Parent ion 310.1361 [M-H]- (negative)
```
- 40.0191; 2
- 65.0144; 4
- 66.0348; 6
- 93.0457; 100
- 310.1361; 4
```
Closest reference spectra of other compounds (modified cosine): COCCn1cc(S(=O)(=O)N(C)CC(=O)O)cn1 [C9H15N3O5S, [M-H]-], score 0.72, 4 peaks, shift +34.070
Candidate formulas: C18H18FN3O (0.0 ppm), C11H26N3O3PS (+0.4 ppm), C10H22FN5O3S (+2.0 ppm), C20H22ClN (-2.3 ppm), C13H18F5N3 (+4.1 ppm); 14 CHNOPSFCl formulas within 5 ppm
What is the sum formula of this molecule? C18H18FN3O
Putative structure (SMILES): O=C(Nc1ccncc1)N1CCC(=Cc2ccccc2F)CC1
Instrument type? Orbitrap ID-X, MSn scans merged into one pseudo-MS2
Collision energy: merged NCE 20/30/40/60
